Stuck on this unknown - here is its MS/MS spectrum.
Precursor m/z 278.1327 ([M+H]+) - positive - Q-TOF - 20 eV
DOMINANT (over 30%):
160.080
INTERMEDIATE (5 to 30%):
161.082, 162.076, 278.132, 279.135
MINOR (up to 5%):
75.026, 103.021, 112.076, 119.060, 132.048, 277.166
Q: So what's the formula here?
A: C14H19N3OS
Q: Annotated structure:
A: CSCCC(=O)NCCCn1cnc2ccccc21
Q: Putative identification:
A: N-[3-(1H-1,3-benzodiazol-1-yl)propyl]-3-(methylsulfanyl)propanamide
